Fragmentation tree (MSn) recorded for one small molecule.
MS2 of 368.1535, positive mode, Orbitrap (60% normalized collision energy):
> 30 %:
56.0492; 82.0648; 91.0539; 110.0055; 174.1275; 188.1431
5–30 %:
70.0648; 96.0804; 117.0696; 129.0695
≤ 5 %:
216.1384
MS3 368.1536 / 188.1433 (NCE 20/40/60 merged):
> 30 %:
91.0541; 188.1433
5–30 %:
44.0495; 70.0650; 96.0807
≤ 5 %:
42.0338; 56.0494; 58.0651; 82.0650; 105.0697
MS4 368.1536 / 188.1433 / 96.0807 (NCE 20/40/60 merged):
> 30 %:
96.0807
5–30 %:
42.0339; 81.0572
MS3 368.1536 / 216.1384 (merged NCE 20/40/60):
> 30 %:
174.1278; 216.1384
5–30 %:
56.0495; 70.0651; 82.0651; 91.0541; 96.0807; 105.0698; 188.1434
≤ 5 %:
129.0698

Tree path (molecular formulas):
C19H22N5OS+, minus C6H4N4OS gives C13H18N+, minus C7H8 gives C6H10N+
C19H22N5OS+, minus C5H4N4S gives C14H18NO+
Q: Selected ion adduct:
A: [M+H]+
Q: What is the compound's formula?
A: C19H21N5OS
Q: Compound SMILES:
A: C1CC(Cc2ccccc2)CCN1C(=O)Cn1nnnc1-c1ccsc1
